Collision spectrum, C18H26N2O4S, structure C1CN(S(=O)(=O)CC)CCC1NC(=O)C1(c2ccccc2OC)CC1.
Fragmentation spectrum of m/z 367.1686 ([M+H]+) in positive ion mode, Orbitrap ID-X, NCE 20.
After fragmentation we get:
91.054 8
119.086 3
147.080 100
175.076 63
367.169 9
